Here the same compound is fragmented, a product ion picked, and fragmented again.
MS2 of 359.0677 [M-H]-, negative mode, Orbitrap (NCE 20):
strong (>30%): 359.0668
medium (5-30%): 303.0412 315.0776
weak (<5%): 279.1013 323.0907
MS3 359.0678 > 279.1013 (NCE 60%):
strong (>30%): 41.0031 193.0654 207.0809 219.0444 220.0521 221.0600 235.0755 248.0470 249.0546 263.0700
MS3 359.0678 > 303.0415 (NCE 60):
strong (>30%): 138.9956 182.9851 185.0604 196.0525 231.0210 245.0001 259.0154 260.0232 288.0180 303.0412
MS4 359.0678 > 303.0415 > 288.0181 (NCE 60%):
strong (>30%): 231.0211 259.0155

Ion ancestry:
C19H16ClO5- -(CHClO2)-> C18H15O3-
C19H16ClO5- -(C3H4O)-> C16H12ClO4- -(CH3)-> C15H9ClO4-
Formula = C19H17ClO5
Np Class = Polyketides > Aromatic polyketides > Depsidones
Name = 2-Chlorounguinol
Smiles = c12cc(O)c(Cl)c(C)c1C(=O)Oc1c(C)c(O)cc(C(C)=CC)c1O2
